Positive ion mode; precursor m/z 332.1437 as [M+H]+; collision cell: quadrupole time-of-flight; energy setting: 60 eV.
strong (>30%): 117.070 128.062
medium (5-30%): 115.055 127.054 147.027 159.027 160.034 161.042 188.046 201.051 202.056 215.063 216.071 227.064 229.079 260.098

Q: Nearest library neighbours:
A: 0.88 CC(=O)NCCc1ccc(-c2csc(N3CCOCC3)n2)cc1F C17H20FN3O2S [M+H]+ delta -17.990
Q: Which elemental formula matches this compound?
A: C17H21N3O2S
Q: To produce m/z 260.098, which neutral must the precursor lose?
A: C3H6NO
Q: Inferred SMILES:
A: CC(=O)NCCc1ccc(-c2csc(N3CCOCC3)n2)cc1
